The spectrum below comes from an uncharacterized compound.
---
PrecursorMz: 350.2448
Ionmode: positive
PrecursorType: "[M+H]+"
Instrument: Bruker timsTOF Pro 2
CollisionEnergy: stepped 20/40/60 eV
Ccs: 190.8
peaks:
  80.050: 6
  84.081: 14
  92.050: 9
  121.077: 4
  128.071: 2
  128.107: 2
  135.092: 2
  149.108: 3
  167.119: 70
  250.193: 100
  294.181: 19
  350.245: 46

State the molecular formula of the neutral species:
C19H31N3O3
Report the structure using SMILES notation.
CC(C)(C)OC(=O)N1CCC(N(CCCO)Cc2ccccn2)CC1
